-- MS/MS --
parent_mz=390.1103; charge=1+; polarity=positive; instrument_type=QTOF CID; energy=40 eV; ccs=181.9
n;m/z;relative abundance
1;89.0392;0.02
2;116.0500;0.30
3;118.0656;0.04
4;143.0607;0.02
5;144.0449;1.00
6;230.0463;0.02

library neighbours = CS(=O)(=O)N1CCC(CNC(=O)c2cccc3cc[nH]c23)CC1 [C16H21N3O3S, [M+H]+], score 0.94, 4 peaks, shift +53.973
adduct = [M+H]+
candidate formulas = C12H24ClN3O7S (+1.7 ppm), C16H18F3N3O3S (+2.4 ppm), C18H17ClFN5O2 (-6.3 ppm), C17H24ClNO5S (-8.6 ppm); 149 CHNOPSFCl formulas within 10 ppm
formula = C16H18F3N3O3S
fragments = 144.0449 C9H6NO+, 118.0656 C8H8N+, 116.0500 C8H6N+
groups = amide; sulfonamide; benzene ring; indole; piperidine; trifluoromethyl
smiles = O=C(NCC1CCN(S(=O)(=O)C(F)(F)F)CC1)c1cccc2cc[nH]c12
